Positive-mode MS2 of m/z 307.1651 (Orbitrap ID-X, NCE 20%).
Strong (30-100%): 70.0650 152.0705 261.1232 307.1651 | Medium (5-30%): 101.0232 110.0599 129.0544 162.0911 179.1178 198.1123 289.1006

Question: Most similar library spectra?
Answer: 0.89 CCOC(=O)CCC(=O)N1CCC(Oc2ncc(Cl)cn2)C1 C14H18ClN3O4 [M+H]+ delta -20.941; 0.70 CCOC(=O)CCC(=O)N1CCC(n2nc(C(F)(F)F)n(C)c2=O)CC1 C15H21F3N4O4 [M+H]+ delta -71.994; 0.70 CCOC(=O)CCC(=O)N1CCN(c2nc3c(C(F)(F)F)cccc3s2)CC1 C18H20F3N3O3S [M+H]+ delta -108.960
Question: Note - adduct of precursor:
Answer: [M+H]+
Question: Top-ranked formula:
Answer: C16H22N2O4
Question: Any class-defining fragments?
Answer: 70.0650 = pyrrolinium (proline/pyrrolidine immonium)
Question: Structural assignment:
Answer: c1(OC2CCN(C(=O)CCC(=O)OCC)C2)ccc(C)cn1
